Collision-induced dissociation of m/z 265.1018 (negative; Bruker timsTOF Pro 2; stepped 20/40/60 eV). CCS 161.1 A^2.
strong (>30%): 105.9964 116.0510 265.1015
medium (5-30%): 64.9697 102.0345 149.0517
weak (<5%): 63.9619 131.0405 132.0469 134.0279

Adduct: [M-H]-
Formula: C13H18N2O2S
Groups: nitrile, sulfonamide, benzene ring
Smiles: CC(C)C(C)NS(=O)(=O)Cc1ccc(C#N)cc1
